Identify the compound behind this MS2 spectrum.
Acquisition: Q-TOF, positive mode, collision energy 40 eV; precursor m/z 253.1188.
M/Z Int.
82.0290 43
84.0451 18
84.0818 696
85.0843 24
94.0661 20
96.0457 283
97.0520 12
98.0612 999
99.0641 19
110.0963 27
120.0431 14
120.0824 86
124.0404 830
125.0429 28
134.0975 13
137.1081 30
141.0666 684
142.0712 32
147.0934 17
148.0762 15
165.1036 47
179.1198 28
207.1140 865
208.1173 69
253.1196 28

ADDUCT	[M+H]+
NEUTRAL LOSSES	CH2O2 (formic acid (or H2O + CO)) to 207.1140
FORMULA	C12H16N2O4
SMILES	Cc1nc(C)c(C(=O)NC2(C(=O)O)CCCC2)o1
NAME	1-(2,4-dimethyl-1,3-oxazole-5-amido)cyclopentane-1-carboxylic acid
